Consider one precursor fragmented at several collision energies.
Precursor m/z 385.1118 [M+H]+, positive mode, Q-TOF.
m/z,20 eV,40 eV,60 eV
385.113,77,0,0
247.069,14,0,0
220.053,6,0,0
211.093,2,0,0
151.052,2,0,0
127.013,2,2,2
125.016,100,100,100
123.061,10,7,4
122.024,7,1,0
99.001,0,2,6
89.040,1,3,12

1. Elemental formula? C21H18ClFN2O2
2. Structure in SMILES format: Cc1cc(CNC(=O)c2ccc(=O)n(Cc3ccccc3Cl)c2)ccc1F
3. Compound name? 1-[(2-chlorophenyl)methyl]-N-[(4-fluoro-3-methylphenyl)methyl]-6-oxo-1,6-dihydropyridine-3-carboxamide
